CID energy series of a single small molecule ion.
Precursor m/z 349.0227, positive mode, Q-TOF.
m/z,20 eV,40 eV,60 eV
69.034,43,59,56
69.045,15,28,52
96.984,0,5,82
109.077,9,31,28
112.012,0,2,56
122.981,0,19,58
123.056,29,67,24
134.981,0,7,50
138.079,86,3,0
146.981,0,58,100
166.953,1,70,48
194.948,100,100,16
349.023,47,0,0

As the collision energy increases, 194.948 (C6H2ClF2OS+) gives way to 146.981 (C6H2ClF2+) as the dominant ion.
What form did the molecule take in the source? [M+H]+
What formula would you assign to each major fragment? 194.948 C6H2ClF2OS+; 166.953 C5H2ClF2S+; 146.981 C6H2ClF2+; 138.079 C7H10N2O+; 123.056 C6H7N2O+; 112.012 C6H2F2+; 69.045 C3H5N2+
What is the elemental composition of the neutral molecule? C13H11ClF2N2O3S
Can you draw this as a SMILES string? Cc1noc(C2CC2)c1NS(=O)(=O)c1c(Cl)ccc(F)c1F
